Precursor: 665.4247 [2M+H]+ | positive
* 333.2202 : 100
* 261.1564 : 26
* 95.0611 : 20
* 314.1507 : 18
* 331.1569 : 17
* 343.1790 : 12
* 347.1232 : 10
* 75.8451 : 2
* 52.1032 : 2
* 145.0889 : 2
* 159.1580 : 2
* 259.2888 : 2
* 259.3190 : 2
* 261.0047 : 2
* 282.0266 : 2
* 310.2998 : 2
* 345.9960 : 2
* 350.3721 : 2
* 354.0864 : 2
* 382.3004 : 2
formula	C19H28N2O3
fragments	95.0611 C5H7N2+
groups	amide; alcohol; primary amine; benzene ring; piperidine
smiles	CCOC1CC(O)C12CCN(C(=O)C(N)Cc1ccccc1)CC2
name	2-amino-1-{1-ethoxy-3-hydroxy-7-azaspiro[3.5]nonan-7-yl}-3-phenylpropan-1-one
instrument	Bruker timsTOF Pro 2
collision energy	20/40/60 eV combined
ccs	250.6
